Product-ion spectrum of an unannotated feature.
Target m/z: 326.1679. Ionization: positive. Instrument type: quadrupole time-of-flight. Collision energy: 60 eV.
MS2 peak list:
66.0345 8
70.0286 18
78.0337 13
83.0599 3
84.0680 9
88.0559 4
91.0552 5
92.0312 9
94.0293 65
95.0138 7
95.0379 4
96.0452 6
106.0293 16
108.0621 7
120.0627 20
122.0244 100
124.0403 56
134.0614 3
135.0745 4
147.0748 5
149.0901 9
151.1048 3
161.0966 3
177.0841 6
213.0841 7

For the [M+H]+ case the neutral comes to 326.1679 - 1.0073 = 325.1606 Da.
Entry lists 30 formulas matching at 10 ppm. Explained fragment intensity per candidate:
C16H21F2N3O2 +1.4 ppm, 98%
C11H19N9O3 -1.4 ppm, 95%
C11H22ClF2N7 +4.0 ppm, 91%
C11H19N9O3 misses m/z 108.0621; C16H21F2N3O2 gets it as C4H8F2N+.
C16H21F2N3O2 was retained as the molecular formula: +1.4 ppm, RDBE 7, best fragment agreement.
Fragments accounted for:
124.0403 C6H6NO2+, loss of C10H16F2N2
122.0244 C6H4NO2+, loss of C10H18F2N2
120.0627 C5H8F2N+, loss of C11H14N2O2
94.0293 C5H4NO+, loss of C11H18F2N2O
92.0312 C3H4F2N+, loss of C13H18N2O2
78.0337 C5H4N+, loss of C11H18F2N2O2
70.0286 C3H4NO+, loss of C13H18F2N2O
Hit: 1-[6-(cyclopropylmethoxy)pyridine-3-carbonyl]-4-(2,2-difluoroethyl)piperazine, C16H21F2N3O2, O=C(c1ccc(OCC2CC2)nc1)N1CCN(CC(F)F)CC1
